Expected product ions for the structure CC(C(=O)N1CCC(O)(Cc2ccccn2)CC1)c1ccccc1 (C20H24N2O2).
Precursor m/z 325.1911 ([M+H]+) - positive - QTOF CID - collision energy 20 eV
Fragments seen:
#Ion m/z	RA %	ion
105.0702	3	C8H9+
146.0968	29	C10H12N+
158.0968	51	C11H12N+
175.1233	37	C11H15N2+
307.1807	100	C20H23N2O+
325.1913	9	C20H25N2O2+
Collision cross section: 174.0
